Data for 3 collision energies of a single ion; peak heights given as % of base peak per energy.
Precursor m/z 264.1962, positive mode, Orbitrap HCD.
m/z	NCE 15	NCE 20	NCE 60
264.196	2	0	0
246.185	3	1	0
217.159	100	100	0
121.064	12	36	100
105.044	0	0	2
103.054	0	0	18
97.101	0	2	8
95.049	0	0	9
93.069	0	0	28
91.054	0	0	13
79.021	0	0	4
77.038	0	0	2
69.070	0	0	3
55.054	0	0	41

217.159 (C15H21O+) is most intense at low collision energy but is overtaken by 121.064 (C8H9O+) at high collision energy.
adduct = [M+H]+
formula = C16H25NO2
name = Emixustat
smiles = NCCC(O)c1cccc(OCC2CCCCC2)c1
